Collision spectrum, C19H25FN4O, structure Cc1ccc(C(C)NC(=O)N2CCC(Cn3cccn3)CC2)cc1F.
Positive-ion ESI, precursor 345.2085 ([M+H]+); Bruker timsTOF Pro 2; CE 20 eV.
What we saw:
192.1143;100%
209.1407;57%
137.0771;24%
345.2092;4%
166.1344;3%
